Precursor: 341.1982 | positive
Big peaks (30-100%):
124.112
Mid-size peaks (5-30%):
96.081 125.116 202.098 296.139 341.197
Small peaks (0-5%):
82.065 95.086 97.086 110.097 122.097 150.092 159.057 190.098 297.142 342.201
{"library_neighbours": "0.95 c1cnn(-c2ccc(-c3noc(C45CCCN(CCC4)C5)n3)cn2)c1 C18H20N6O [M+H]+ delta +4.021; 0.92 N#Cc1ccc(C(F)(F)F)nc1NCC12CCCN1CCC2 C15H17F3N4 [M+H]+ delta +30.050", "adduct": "[M+H]+", "candidate_formulas": "C18H29ClN2O2 (-2.4 ppm), C19H24N4O2 (+2.9 ppm), C14H22F2N8 (-7.7 ppm), C24H24N2 (-8.9 ppm); 36 CHNOPSFCl formulas within 10 ppm", "formula": "C19H24N4O2", "fragments": "202.098 C11H12N3O+, 124.112 C8H14N+, 96.081 C6H10N+", "smiles": "CN(C)C(=O)c1cccc(-c2noc(C34CCCN(CCC3)C4)n2)c1", "instrument": "Bruker timsTOF Pro 2", "collision_energy": "40 eV", "ccs": "199.1"}
